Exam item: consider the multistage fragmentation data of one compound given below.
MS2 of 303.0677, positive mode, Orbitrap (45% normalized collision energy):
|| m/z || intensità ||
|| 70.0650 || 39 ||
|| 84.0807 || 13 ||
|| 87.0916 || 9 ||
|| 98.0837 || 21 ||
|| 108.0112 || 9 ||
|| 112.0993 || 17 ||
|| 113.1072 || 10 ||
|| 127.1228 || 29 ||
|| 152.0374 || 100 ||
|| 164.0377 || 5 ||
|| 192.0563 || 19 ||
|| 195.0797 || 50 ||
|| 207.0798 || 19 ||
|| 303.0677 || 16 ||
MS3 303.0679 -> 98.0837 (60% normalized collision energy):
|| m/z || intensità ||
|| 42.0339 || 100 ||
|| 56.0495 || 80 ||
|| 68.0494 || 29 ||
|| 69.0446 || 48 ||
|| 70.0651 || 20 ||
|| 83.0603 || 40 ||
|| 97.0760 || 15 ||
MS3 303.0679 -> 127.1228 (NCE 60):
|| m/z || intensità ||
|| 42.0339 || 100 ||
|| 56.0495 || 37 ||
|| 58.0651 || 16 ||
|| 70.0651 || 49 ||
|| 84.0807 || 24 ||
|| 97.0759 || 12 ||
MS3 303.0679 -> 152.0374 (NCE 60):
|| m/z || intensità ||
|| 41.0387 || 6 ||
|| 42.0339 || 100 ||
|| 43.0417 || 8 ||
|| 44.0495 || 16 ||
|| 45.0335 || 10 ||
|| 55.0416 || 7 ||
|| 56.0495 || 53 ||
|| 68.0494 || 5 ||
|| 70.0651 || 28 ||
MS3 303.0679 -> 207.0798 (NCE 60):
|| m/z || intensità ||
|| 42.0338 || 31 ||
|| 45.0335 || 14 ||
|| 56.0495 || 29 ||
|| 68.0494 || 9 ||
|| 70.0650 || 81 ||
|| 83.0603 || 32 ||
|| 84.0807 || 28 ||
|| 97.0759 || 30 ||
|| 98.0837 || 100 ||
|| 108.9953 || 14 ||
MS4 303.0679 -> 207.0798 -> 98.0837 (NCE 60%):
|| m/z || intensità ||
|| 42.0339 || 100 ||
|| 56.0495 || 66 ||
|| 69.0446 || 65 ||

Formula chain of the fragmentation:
C8H19N2O6S2+ -(C3H9O6S2)-> C5H10N2+
C8H19N2O6S2+ -(CH4O6S2)-> C7H15N2+
C8H19N2O6S2+ -(C4H9NO3S)-> C4H10NO3S+
C8H19N2O6S2+ -(CH4O3S)-> C7H15N2O3S+ -(C2H5O3S)-> C5H10N2+
ADDUCT: [M+H]+
FORMULA: C8H18N2O6S2
SMILES: N1(CCS(=O)(=O)O)CCN(CCS(=O)(=O)O)CC1
NAME: PIPES
